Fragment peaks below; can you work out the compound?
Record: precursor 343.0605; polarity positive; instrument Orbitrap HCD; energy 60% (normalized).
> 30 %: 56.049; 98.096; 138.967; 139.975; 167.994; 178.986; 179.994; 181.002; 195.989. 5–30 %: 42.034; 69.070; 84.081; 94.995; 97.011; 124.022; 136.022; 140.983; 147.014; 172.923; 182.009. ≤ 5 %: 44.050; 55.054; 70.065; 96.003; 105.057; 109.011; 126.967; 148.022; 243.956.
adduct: [M+H]+
formula: C14H18N2O2S3
smiles: Cc1nc(-c2ccc(S(=O)(=O)N3CCC(C)CC3)s2)cs1
